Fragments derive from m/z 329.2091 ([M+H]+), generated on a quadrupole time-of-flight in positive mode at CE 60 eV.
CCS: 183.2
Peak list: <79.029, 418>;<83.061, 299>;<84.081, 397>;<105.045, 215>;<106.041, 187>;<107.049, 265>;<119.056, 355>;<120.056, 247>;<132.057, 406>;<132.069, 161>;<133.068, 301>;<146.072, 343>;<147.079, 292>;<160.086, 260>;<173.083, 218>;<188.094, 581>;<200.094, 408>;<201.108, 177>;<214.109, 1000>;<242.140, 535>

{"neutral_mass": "328.2012", "precursor_ion": "C17H25N6O+", "fragments": "242.140 C13H16N5+, 214.109 C11H12N5+, 200.094 C10H10N5+, 188.094 C9H10N5+, 79.029 C4H3N2+", "diagnostic_ions": "84.081 = tetrahydropyridinium (piperidine type)", "formula": "C17H24N6O", "rdbe": "9", "groups": "amide; aniline nitrogen; piperidine; pyrazole", "smiles": "C1CCC(NC(=O)CCC)CN1c1ccc(-n2ccc(C)n2)nn1", "name": "N-{1-[6-(3-methyl-1H-pyrazol-1-yl)pyridazin-3-yl]piperidin-3-yl}butanamide"}
